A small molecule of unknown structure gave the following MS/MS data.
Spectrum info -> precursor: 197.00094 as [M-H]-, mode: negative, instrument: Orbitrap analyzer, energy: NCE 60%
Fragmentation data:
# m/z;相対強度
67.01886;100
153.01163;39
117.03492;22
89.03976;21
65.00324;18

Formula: C9H7ClO3
Smiles: O=C(O)C1Cc2cc(Cl)ccc2O1
